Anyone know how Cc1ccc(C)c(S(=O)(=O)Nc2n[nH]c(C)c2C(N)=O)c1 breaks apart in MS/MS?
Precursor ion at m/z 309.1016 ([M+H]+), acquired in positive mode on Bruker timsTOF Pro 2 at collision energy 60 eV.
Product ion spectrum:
**Medium, 5 to 30%** 115.055, 142.065, 144.067, 154.067, 185.072, 212.082, 213.089
**Large, over 30%** 77.040, 79.055, 91.055, 103.055, 105.070, 123.042, 130.063, 156.080, 184.076
CCS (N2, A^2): 169.1
